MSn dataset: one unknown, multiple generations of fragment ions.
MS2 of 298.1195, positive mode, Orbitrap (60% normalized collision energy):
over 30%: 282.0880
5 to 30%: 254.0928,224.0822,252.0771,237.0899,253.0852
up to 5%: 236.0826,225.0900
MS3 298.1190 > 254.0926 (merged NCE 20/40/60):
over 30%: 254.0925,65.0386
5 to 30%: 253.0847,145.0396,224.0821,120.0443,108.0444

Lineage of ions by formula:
C16H16N3O3+ -(C2H4O)-> C14H12N3O2+
In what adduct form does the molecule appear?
[M+H]+
Elemental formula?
C16H15N3O3
Connectivity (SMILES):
COc1cc2ncnc(Nc3ccc(O)cc3)c2cc1OC
What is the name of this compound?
JANEX-1
